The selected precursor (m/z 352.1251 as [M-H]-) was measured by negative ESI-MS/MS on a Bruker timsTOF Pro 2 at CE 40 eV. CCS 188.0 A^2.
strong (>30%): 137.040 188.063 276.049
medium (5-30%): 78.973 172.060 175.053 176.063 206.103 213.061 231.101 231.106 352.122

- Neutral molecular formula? C15H20FN5O2S
- Structure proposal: CCN(C)S(=O)(=O)NC1CCc2nnc(-c3ccc(F)cc3)n2C1
